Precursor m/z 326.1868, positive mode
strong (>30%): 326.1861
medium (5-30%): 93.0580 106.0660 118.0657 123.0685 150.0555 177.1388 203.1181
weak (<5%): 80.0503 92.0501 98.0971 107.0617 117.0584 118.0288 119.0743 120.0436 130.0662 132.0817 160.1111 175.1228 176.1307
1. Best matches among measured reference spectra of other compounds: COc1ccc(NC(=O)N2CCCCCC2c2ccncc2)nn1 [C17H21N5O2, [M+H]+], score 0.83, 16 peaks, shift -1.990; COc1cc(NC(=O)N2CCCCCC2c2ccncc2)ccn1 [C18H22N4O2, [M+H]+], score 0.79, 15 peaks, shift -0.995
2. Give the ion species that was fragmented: [M+H]+
3. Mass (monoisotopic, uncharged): 325.1790
4. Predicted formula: C19H23N3O2
5. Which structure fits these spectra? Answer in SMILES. COc1ccc(CC(=O)N2CCCCCC2c2ccncc2)nc1
6. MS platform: Bruker timsTOF Pro 2
7. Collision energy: 20/40/60 eV combined
8. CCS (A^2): 257.8
